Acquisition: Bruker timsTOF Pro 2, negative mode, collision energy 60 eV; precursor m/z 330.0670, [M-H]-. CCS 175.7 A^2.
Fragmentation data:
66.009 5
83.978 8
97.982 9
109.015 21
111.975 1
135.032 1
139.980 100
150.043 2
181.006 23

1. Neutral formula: C14H13N5O3S
2. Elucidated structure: COC(=O)c1ccc(CSc2nnc3nc(O)c(C)nn23)cc1
3. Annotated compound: methyl 4-[({7-hydroxy-6-methyl-[1,2,4]triazolo[4,3-b][1,2,4]triazin-3-yl}sulfanyl)methyl]benzoate
